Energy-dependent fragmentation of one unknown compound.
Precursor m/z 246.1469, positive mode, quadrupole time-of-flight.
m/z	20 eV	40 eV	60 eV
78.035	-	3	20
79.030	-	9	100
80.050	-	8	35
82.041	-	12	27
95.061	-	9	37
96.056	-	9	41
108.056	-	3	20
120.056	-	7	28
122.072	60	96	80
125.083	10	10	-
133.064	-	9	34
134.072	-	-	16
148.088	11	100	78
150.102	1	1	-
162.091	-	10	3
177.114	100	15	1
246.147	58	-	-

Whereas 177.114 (C9H13N4+) is the most intense fragment under gentle conditions, 79.030 (C4H3N2+) prevails under harsh ones.
Question: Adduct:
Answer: [M+H]+
Question: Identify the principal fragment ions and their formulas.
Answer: 177.114 C9H13N4+, 162.091 C8H10N4+, 148.088 C8H10N3+, 134.072 C7H8N3+, 133.064 C7H7N3+, 125.083 C5H9N4+, 122.072 C6H8N3+, 120.056 C6H6N3+
Question: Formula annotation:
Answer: C11H15N7
Question: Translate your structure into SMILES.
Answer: c1(CN2CCN(c3ncccn3)CC2)nc[nH]n1
